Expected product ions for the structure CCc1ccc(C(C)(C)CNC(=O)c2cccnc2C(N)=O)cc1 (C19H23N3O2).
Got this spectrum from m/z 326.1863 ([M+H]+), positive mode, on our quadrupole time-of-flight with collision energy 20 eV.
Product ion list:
119.0860 17 C9H11+
149.0350 57 C7H5N2O2+
161.1331 100 C12H17+
178.1596 22 C12H20N+
203.0820 57 C11H11N2O2+
309.1604 50 C19H21N2O2+
326.1869 4 C19H24N3O2+
